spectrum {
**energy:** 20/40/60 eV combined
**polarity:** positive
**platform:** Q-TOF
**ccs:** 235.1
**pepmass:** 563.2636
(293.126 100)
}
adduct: [2M+Na]+
formula: C16H18N2O2
